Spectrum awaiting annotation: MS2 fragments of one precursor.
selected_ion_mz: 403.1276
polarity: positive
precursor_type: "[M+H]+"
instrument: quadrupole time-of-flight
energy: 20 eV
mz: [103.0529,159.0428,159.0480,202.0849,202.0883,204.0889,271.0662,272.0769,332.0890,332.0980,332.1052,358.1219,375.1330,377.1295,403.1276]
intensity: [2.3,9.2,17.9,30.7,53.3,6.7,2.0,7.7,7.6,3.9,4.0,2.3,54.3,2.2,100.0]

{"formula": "C21H17F3N2O3", "groups": "amide, lactam, benzene ring, piperazine, furan, trifluoromethyl", "smiles": "Cc1ccc2oc(C(=O)N3CCNC(=O)C3c3ccc(C(F)(F)F)cc3)cc2c1"}
